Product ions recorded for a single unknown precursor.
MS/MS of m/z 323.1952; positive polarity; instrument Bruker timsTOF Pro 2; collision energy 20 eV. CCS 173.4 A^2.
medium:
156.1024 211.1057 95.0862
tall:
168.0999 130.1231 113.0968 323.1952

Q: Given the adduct [M+H]+, what is the neutral mass? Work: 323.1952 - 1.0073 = 322.1879 Da.
Elemental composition C15H25F3N2O2 (+3.4 ppm, RDBE 3), picked from 23 formulas within 10 ppm.
Reading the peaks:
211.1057 C8H14F3N2O+, loss of C7H12O
168.0999 C7H13F3N+, loss of C8H13NO2
156.1024 C8H14NO2+, loss of C7H12F3N
130.1231 C7H16NO+, loss of C8H10F3NO
113.0968 C7H13O+, loss of C8H13F3N2O
95.0862 C7H11+, loss of C8H15F3N2O2
Taken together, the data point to 1-[1-(oxan-4-yl)ethyl]-3-[3-(trifluoromethyl)cyclohexyl]urea (C15H25F3N2O2; CC(NC(=O)NC1CCCC(C(F)(F)F)C1)C1CCOCC1).
